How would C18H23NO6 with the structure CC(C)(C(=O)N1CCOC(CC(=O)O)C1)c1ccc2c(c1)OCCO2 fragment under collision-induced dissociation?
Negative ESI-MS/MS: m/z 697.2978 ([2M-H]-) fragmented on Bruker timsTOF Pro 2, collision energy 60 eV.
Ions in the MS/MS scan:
strong (>30%): 348.1434 221.0819
medium (5-30%): 274.1443 264.1240 177.0925
weak (<5%): 304.1554
CCS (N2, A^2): 252.1
